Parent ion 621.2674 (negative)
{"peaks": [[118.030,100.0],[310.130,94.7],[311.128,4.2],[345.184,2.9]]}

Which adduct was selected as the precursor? [2M-H]-. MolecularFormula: C16H17N5O2. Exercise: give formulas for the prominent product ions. 310.130 C16H16N5O2-, 118.030 C7H4NO-. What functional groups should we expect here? amide; nitrile; benzene ring; piperidine. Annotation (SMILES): N#Cc1ccccc1OCC(=O)N1CCCCC1c1nc[nH]n1. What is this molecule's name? 2-{2-oxo-2-[2-(1H-1,2,4-triazol-3-yl)piperidin-1-yl]ethoxy}benzonitrile. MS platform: Bruker timsTOF Pro 2. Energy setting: 20/40/60 eV combined. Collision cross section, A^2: 243.2.
